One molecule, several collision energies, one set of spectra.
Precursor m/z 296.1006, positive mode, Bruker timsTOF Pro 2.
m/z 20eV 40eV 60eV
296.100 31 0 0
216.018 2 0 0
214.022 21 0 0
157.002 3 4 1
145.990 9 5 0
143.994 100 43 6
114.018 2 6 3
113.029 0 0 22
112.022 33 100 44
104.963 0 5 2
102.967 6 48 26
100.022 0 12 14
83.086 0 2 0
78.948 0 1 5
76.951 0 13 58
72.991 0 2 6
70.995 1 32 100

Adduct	[M+H]+
Fragments	214.022 C6H8N5S2+, 143.994 C5H6NS2+, 113.029 C5H7NS+, 112.022 C5H6NS+, 100.022 C4H6NS+
Formula	C12H17N5S2
Smiles	Cc1nc(CSc2nnnn2C2CCCCC2)cs1
